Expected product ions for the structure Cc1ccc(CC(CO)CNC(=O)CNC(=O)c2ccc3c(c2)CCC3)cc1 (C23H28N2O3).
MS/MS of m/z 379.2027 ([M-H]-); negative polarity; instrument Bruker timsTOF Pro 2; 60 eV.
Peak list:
Medium, 5 to 30% | 154.065 [C11H8N-] / 129.070 [C10H9-] / 174.094 / 147.080 [C10H11O-] / 91.057 [C7H7-] / 154.063 / 172.077 [C11H10NO-] / 156.081 [C11H10N-] / 217.096 [C12H13N2O2-] / 140.058 [C6H8N2O2-] / 99.024 [C8H3-] / 198.077 [C12H10N2O-] / 202.084 [C12H12NO2-]
Large, over 30% | 117.070 [C9H9-] / 145.064 [C10H9O-] / 99.021 [C3H3N2O2-]
CCS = 200.6
